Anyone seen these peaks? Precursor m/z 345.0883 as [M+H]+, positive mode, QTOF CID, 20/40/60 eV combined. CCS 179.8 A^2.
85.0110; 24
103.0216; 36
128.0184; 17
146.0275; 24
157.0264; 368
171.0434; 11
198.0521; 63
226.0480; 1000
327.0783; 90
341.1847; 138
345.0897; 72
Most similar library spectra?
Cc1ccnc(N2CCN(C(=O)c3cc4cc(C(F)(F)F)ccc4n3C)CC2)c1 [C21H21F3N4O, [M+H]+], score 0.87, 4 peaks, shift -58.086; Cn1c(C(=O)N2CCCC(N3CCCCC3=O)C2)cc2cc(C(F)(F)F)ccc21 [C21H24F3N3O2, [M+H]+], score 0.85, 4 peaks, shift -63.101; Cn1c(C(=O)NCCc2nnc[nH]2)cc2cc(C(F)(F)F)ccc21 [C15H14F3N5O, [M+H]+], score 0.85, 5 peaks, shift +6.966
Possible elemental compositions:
C15H15F3N2O2S (+1.1 ppm), C14H14F2N2O6 (-2.8 ppm), C11H15F3N2O7 (-6.1 ppm), C14H17FN2O5S (-9.3 ppm), C9H16Cl2F2N8 (-9.5 ppm); 109 CHNOPSFCl formulas within 10 ppm
What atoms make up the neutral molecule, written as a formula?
C15H15F3N2O2S
What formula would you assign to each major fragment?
327.0783 C15H14F3N2OS+; 226.0480 C11H7F3NO+; 198.0521 C10H7F3N+; 103.0216 C4H7OS+
Suggested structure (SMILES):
Cn1c(C(=O)NC2CCS(=O)C2)cc2cc(C(F)(F)F)ccc21
What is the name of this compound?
1-methyl-N-(1-oxo-1lambda4-thiolan-3-yl)-5-(trifluoromethyl)-1H-indole-2-carboxamide
